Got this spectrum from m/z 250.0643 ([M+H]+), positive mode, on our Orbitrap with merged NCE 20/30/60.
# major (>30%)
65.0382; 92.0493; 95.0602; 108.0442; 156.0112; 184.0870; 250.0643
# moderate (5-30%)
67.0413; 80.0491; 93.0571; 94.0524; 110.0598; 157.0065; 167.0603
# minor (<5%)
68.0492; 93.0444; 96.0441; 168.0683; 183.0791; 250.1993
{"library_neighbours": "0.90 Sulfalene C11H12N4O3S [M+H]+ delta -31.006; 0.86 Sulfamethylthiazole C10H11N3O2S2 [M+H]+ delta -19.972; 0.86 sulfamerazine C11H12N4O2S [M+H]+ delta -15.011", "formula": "C11H11N3O2S", "precursor_ion": "C11H12N3O2S+", "fragments": "157.0065 C5H5N2O2S+; 156.0112 C6H6NO2S+; 95.0602 C5H7N2+; 94.0524 C5H6N2+; 93.0571 C6H7N+; 93.0444 C5H5N2+; 92.0493 C6H6N+; 80.0491 C5H6N+", "class": "Benzenoids > Benzene and substituted derivatives > Benzenesulfonamides", "name": "sulfapyridine", "smiles": "c1ccnc(NS(=O)(=O)c2ccc(N)cc2)c1"}
